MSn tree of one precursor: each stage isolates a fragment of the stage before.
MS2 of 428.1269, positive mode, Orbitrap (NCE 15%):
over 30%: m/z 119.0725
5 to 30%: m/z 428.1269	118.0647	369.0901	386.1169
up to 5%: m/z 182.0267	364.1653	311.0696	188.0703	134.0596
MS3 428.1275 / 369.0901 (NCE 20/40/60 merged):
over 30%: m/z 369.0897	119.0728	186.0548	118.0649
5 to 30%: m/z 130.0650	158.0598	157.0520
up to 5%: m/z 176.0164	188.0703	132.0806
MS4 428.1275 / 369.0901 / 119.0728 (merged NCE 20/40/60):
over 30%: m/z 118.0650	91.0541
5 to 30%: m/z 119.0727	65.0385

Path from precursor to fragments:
C21H22N3O5S+, minus C2H5NO gives C19H17N2O4S+, minus C11H8NO4S gives C8H9N+
Which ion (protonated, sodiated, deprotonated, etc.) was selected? [M+H]+
Formula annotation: C21H21N3O5S
Compound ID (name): N-{4-[3-(2,3-DIHYDRO-1H-INDOLE-1-SULFONYL)-4-METHOXYPHENYL]-3-METHYL-1,2-OXAZOL-5-YL}ACETAMIDE
Predicted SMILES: COc1ccc(-c2c(C)noc2NC(C)=O)cc1S(=O)(=O)N1CCc2ccccc21
